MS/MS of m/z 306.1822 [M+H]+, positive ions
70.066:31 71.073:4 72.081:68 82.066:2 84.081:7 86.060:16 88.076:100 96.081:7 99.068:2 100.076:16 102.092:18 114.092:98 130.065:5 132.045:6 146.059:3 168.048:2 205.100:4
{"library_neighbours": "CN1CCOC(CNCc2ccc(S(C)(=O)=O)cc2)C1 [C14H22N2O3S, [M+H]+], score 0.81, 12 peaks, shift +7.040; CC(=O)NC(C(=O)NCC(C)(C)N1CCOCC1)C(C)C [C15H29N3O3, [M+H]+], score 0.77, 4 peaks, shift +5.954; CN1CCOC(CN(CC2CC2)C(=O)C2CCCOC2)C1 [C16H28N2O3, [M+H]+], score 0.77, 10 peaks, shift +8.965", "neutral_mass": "305.1739", "formula": "C16H23N3O3", "fragments": "114.092 C6H12NO+, 102.092 C5H12NO+, 100.076 C5H10NO+, 88.076 C4H10NO+, 86.060 C4H8NO+, 84.081 C5H10N+, 72.081 C4H10N+, 70.066 C4H8N+", "diagnostic_ions": "100.076 = methylene-morpholinium", "smiles": "c1cc(OCC(O)CNCC2CN(C)CCO2)ccc1C#N", "instrument": "Bruker timsTOF Pro 2", "collision_energy": "40 eV", "ccs": "180.7"}
